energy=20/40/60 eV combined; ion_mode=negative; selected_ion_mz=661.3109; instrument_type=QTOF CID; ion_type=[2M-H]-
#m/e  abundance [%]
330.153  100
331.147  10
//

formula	C16H23F2NO4
fragments	330.153 C16H22F2NO4-
